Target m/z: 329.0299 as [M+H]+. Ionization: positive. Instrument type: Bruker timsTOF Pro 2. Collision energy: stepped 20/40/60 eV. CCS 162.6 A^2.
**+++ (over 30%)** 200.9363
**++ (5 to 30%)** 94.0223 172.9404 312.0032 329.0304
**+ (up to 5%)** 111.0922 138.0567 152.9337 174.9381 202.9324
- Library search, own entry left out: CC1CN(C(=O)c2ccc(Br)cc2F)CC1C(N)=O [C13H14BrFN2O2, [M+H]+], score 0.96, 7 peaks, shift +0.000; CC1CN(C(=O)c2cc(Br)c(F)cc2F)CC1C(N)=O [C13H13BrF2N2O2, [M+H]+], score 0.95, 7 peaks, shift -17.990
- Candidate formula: C13H14BrFN2O2
- What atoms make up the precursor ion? C13H15BrFN2O2+
- Losses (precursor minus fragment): H3N (ammonia) to 312.0032
- Substructures: amide, benzene ring, pyrrolidine, aryl fluoride, aryl bromide
- Suggested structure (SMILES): CC1CN(C(=O)c2cccc(Br)c2F)CC1C(N)=O
